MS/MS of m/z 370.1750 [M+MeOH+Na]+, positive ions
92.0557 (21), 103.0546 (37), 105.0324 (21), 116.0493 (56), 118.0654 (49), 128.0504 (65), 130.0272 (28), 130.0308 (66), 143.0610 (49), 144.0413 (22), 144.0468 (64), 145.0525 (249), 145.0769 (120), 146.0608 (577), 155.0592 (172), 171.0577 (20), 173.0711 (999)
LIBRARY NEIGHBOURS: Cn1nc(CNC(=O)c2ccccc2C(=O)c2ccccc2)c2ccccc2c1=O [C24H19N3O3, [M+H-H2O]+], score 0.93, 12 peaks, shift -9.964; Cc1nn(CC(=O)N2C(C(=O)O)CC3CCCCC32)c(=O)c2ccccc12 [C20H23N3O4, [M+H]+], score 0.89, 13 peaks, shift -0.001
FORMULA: C17H21N3O3
RDBE: 9
SMILES: COc1ccc(C(NC(=O)Nc2nc(C)c(C)o2)C2CC2)cc1
INSTRUMENT: Bruker timsTOF Pro 2
COLLISION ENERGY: 60 eV
CCS: 186.2
